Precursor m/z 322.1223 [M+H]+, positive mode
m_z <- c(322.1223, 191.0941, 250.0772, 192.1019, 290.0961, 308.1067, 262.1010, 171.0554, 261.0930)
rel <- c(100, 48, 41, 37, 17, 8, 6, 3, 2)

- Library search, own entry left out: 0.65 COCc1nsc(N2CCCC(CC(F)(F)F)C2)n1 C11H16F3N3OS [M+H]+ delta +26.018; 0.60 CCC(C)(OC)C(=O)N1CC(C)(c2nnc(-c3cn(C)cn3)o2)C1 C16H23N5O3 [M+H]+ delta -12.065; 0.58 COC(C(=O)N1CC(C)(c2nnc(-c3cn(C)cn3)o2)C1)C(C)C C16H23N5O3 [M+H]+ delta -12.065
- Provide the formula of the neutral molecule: C15H19N3O3S
- Which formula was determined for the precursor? C15H20N3O3S+
- Major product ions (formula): 308.1067 C14H18N3O3S+; 290.0961 C14H16N3O2S+; 262.1010 C13H16N3OS+; 192.1019 C11H14NO2+; 191.0941 C11H13NO2+
- Annotation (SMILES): COCc1nsc(N2CCc3cc(OC)c(OC)cc3C2)n1
- MS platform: Orbitrap ID-X
- Which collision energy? NCE 20%
